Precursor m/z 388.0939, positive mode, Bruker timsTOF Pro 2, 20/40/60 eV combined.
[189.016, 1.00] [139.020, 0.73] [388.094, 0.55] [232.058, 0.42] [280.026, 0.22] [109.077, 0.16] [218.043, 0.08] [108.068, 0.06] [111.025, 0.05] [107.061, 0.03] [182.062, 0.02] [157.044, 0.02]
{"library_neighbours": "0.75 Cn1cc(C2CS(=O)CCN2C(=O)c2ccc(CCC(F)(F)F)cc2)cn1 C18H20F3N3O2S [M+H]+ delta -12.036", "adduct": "[M+H]+", "neutral_mass": "387.0864", "formula": "C16H16F3N3O3S", "fragments": "280.026 C10H9F3NO3S+, 232.058 C10H9F3NO2+, 109.077 C6H9N2+", "groups": "amide; benzene ring; pyrazole; aryl fluoride", "smiles": "Cn1cc(C2CS(=O)CCN2C(=O)c2ccc(OC(F)F)c(F)c2)cn1", "name": "4-[4-(difluoromethoxy)-3-fluorobenzoyl]-3-(1-methyl-1H-pyrazol-4-yl)-1lambda4-thiomorpholin-1-one"}
